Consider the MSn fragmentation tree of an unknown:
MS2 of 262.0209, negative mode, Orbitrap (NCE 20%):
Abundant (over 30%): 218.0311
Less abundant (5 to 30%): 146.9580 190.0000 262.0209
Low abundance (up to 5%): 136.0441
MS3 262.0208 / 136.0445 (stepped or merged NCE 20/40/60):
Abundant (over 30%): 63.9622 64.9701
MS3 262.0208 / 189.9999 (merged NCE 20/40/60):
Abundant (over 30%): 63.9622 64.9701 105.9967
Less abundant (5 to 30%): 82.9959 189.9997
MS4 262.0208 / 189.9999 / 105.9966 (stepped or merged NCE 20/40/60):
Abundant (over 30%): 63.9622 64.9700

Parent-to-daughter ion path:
C9H12NO4S2-, minus C5H2O2S gives C4H10NO2S-
C9H12NO4S2-, minus C3H4O2 gives C6H8NO2S2-, minus C4H4S gives C2H4NO2S-
{"adduct": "[M-H]-", "formula": "C9H13NO4S2", "smiles": "OC(=O)c1cc(S(=O)(=O)N(CC)CC)cs1"}
